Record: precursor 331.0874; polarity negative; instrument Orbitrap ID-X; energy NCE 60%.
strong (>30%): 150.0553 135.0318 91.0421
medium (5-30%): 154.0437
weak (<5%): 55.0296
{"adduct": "[M-H]-", "candidate_formulas": "C15H16N4O3S (+1.1 ppm), C15H14ClFN6 (-1.7 ppm), C12H17FN4O4S (-2.3 ppm), C12H23ClFO5P (-2.7 ppm), C10H23Cl2N4O2P (+3.3 ppm); 39 CHNOPSFCl formulas within 5 ppm", "formula": "C15H16N4O3S", "fragments": "150.0553 C8H8NO2-; 135.0318 C5H3N4O-; 91.0421 C6H5N-", "rdbe": "10", "smiles": "COC(=O)c1ccc(NC(=O)Nc2c3c(nn2C)CSC3)cc1"}
